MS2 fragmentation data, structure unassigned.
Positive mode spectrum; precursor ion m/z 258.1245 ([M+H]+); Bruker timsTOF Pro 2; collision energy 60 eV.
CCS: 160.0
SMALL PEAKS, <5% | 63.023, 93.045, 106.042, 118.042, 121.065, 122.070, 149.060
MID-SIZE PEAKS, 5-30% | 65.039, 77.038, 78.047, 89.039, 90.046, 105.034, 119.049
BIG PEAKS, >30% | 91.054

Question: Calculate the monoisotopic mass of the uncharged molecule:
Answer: 257.1164
Question: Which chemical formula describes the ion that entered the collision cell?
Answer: C14H16N3O2+
Question: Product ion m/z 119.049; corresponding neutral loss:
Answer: C6H9N3O
Question: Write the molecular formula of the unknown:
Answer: C14H15N3O2
Question: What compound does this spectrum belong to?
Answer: methyl 3-{[(4-methylpyrimidin-2-yl)amino]methyl}benzoate
Question: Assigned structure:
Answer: COC(=O)c1cccc(CNc2nccc(C)n2)c1
